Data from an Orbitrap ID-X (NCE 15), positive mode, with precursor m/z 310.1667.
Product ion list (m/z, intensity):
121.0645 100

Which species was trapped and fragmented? [M+H]+. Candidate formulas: C9H21ClFN9 (+0.6 ppm), C17H19N5O (+1.5 ppm), C13H24FNO6 (+2.1 ppm), C16H24ClN3O (-4.4 ppm); 10 CHNOPSFCl formulas within 5 ppm. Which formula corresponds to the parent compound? C17H19N5O. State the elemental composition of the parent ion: C17H20N5O+. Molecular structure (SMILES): COc1ccc(CN(C)C2CN(c3nccnc3C#N)C2)cc1.
